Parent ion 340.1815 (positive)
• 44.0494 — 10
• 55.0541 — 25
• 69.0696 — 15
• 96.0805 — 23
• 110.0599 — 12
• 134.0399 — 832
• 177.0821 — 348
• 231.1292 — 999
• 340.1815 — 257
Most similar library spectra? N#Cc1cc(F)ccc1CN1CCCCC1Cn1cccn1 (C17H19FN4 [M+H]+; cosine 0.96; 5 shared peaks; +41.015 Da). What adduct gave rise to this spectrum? [M+H]+. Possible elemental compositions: C13H30N3O3PS (-1.0 ppm), C20H22FN3O (-1.4 ppm), C12H24ClF2N7 (-2.2 ppm); 16 CHNOPSFCl formulas within 5 ppm. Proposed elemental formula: C20H22FN3O. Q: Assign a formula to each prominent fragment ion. 231.1292 C14H16FN2+; 177.0821 C10H10FN2+; 134.0399 C8H5FN+. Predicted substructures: tertiary amine, nitrile, benzene ring, pyridine, piperidine, aryl fluoride. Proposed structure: Cc1cc(OCC2CCCN(Cc3ccc(C#N)cc3F)C2)ccn1. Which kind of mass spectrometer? Orbitrap ID-X. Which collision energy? merged NCE 20/30/60.
